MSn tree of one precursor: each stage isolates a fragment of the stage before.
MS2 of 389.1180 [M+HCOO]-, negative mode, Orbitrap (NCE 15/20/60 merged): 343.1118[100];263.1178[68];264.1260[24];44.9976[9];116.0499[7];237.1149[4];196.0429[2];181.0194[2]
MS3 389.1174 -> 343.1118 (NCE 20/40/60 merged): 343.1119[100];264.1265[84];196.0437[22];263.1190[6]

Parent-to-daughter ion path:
C19H21N2O5S- -(CH2O2)-> C18H19N2O3S-
- Which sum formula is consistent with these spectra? C18H20N2O3S
- Report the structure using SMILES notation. O=S(C)(=O)N1CCc2cc(C(=O)Nc3ccc(CC)cc3)ccc21
- Library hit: N-(4-ethylphenyl)-1-(methylsulfonyl)-5-indolinecarboxamide
